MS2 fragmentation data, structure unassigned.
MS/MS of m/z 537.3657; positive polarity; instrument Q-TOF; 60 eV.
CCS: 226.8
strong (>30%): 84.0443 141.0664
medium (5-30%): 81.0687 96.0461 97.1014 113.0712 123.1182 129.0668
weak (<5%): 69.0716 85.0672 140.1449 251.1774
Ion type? [2M+H]+
Exact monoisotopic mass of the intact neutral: 268.1787
What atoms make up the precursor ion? C28H49N4O6+
Determine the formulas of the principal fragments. 141.0664 C6H9N2O2+; 129.0668 C5H9N2O2+; 123.1182 C9H15+; 113.0712 C5H9N2O+; 97.1014 C7H13+; 96.0461 C5H6NO+; 84.0443 C4H6NO+; 81.0687 C6H9+
What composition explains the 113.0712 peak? C5H9N2O+
Top-ranked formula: C14H24N2O3
Calc. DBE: 4
Which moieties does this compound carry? amide, lactam
What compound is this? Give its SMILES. CC(C)(C)C1OCCC1CNC(=O)C1CCC(=O)N1
